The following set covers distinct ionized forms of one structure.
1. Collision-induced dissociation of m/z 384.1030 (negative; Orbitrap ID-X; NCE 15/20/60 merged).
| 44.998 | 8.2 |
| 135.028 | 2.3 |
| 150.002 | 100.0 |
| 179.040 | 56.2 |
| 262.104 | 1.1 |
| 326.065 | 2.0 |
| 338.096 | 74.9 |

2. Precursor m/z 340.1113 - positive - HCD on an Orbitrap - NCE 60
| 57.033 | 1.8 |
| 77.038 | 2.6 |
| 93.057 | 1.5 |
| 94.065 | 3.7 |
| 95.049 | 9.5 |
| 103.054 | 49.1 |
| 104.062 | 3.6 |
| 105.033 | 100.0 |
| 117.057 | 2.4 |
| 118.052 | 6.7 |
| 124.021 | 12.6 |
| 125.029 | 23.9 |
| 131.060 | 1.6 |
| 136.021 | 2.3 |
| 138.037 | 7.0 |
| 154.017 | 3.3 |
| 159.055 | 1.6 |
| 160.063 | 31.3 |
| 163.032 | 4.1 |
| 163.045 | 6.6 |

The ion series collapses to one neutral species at 339.1048 from 384.1030 as [M+HCOO]-; 339.1040 from 340.1113 as [M+H]+.
State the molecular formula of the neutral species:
C18H17N3O2S
Annotated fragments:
from the [M+HCOO]- precursor, 338.096 C18H16N3O2S-, 179.040 C9H9NOS-
Suggested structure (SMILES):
CCC(=O)Nc1ccc(SCc2nnc(-c3ccccc3)o2)cc1
Structure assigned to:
N-(4-{[(5-PHENYL-1,3,4-OXADIAZOL-2-YL)METHYL]SULFANYL}PHENYL)PROPANAMIDE
